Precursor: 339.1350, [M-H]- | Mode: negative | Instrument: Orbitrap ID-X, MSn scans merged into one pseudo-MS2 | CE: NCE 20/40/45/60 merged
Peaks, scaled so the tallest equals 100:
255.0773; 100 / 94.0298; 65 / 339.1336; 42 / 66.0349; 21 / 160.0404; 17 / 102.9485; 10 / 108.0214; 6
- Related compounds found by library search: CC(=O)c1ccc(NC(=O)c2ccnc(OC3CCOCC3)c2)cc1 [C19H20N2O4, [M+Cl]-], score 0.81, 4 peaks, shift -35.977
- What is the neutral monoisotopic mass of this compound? 340.1423
- Candidate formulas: C19H20N2O4 (-0.1 ppm), C15H24F3O3P (+2.2 ppm), C14H23F3N2O2S (-2.8 ppm), C12H22F6N2S (+4.4 ppm); 31 CHNOPSFCl formulas within 5 ppm
- What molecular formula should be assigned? C19H20N2O4
- Key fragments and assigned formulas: 255.0773 C14H11N2O3-; 160.0404 C9H6NO2-; 66.0349 C4H4N-
- SMILES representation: COc1ccc(OCC(=O)Nc2ccc(N3CCCC3=O)cc2)cc1
